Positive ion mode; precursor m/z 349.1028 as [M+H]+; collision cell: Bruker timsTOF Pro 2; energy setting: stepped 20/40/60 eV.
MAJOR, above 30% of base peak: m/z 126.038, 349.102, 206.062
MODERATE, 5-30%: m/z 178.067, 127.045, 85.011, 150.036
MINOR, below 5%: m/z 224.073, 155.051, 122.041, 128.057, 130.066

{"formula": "C17H17FN2O3S", "smiles": "Cc1nc(C)c(COC(=O)c2cc(N3CCCC3=O)ccc2F)s1"}
